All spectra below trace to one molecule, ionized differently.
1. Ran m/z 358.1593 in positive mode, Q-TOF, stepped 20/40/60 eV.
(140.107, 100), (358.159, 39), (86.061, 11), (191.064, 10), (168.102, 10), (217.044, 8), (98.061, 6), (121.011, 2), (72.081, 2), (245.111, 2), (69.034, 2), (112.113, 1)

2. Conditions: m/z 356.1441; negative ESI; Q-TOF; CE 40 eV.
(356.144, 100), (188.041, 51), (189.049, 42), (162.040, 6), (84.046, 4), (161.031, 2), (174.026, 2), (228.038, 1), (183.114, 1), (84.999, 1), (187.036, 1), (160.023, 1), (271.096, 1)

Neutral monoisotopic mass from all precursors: 357.1520 from 358.1593 as [M+H]+; 357.1514 from 356.1441 as [M-H]-.
Assigned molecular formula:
C19H23N3O2S
Which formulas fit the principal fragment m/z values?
from the [M+H]+ precursor, 217.044 C11H9N2OS+, 191.064 C10H11N2S+, 168.102 C9H14NO2+, 140.107 C8H14NO+, 86.061 C4H8NO+
Propose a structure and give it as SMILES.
Cc1nc(-c2ccccc2)sc1NC(=O)C(C(C)C)N1CCCC1=O
